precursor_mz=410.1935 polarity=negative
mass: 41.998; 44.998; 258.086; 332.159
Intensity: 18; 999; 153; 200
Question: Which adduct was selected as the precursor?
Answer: [M+HCOO]-
Question: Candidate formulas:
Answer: C18H27N3O5 (+0.6 ppm), C15H28FN3O6 (-2.5 ppm), C16H32NO6P (-3.9 ppm), C11H24FN9O4 (+4.8 ppm); 22 CHNOPSFCl formulas within 5 ppm
Question: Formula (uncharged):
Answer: C18H27N3O5
Question: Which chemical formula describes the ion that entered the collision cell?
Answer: C19H28N3O7-
Question: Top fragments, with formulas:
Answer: 44.998 CHO2-
Question: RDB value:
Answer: 7
Question: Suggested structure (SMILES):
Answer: COC(=O)C(Cc1ccccc1)NC(=O)NCCNC(=O)OC(C)(C)C
Question: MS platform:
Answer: Orbitrap ID-X
Question: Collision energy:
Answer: NCE 20%
